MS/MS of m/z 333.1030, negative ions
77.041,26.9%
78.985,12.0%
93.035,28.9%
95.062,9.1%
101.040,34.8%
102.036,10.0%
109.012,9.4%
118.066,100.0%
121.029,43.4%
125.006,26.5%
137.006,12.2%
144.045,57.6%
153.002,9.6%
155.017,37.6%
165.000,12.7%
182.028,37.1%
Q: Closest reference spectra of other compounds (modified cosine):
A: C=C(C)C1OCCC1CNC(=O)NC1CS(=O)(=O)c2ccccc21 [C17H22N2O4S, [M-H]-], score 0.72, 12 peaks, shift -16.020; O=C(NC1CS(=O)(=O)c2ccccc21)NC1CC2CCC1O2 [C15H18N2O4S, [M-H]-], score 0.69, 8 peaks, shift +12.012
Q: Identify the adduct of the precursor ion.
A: [M-H]-
Q: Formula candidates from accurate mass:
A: C15H18N4O3S (+0.9 ppm), C11H23FO8S (+1.5 ppm), C12H25ClFO5P (-2.8 ppm), C15H18F4N2S (-7.2 ppm); 77 CHNOPSFCl formulas within 10 ppm
Q: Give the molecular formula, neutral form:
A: C15H18N4O3S
Q: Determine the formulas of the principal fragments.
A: 182.028 C8H8NO2S-; 155.017 C7H7O2S-; 144.045 C9H6NO-; 118.066 C8H8N-; 101.040 C8H5-
Q: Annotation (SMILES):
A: Cc1c(CNC(=O)NC2CS(=O)(=O)c3ccccc32)cnn1C
Q: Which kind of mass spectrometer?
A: Bruker timsTOF Pro 2
Q: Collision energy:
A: 40 eV
Q: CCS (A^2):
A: 180.1
